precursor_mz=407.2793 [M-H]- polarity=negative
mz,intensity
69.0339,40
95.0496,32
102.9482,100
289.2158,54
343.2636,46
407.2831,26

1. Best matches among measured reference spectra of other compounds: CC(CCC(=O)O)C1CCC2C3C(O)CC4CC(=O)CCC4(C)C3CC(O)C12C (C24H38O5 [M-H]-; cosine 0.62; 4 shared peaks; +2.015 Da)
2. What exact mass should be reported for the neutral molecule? 408.2876
3. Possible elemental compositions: C18H41N4O4P (+0.1 ppm), C22H42F2O2S (-1.9 ppm), C24H40O5 (-2.4 ppm), C22H39F3O3 (+3.5 ppm); 15 CHNOPSFCl formulas within 5 ppm
4. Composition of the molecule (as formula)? C24H40O5
5. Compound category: Bile acids, alcohols and derivatives
6. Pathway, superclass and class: Terpenoids / Steroids / Cholane steroids
7. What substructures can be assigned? carboxylic acid, alcohol, steroid-type tetracycle
8. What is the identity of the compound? cholic acid
9. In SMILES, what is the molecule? CC(CCC(=O)O)C1CCC2C3C(O)CC4CC(O)CCC4(C)C3CC(O)C12C
10. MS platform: Orbitrap ID-X
11. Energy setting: NCE 60%
